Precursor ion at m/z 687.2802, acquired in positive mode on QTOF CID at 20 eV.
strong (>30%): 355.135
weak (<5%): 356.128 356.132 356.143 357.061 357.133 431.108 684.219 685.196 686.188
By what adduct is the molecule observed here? [2M+Na]+
Neutral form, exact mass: 332.1460
Formula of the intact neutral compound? C14H19F3N4O2
